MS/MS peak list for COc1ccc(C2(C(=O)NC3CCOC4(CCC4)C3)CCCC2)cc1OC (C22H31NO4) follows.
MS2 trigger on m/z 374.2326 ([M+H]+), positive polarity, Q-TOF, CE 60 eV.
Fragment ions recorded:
151.0759 100 "C9H11O2+", 164.0839 15 "C10H12O2+", 205.1232 10 "C13H17O2+", 136.0526 7 "C8H8O2+", 149.0605 7 "C9H9O2+", 107.0497 5 "C7H7O+", 91.0547 5 "C7H7+", 79.0552 5 "C6H7+", 77.0393 3 "C6H5+", 121.0652 3 "C8H9O+", 81.0708 3 "C6H9+", 174.1043 3 "C12H14O+", 159.0812 3 "C11H11O+", 108.0574 2 "C7H8O+", 135.0448 2 "C8H7O2+", 124.0528 2 "C7H8O2+"
Ion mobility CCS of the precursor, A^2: 194.4
